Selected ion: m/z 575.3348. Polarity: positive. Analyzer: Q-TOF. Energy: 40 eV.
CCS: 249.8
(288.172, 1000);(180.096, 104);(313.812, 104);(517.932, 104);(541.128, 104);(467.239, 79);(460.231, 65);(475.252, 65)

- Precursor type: [2M+H]+
- Molecule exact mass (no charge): 287.1634
- Which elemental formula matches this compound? C16H21N3O2
- Precursor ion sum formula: C32H43N6O4+
